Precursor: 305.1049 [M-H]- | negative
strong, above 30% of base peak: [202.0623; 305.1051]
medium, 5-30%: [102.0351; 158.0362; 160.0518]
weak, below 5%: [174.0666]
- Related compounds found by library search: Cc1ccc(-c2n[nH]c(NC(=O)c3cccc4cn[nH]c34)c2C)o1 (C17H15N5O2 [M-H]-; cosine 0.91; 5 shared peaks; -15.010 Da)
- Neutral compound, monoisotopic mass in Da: 306.1117
- Elemental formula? C17H14N4O2
- Precursor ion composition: C17H13N4O2-
- Note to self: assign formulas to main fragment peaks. 202.0623 C10H8N3O2-; 174.0666 C9H8N3O-; 160.0518 C8H6N3O-; 158.0362 C8H4N3O-; 102.0351 C7H4N-
- Elucidated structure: Cc1ccc(-c2n[nH]c(NC(=O)c3cccc(C#N)c3)c2C)o1
- Instrument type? Bruker timsTOF Pro 2
- Energy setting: stepped 20/40/60 eV
- Collision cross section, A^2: 177.6
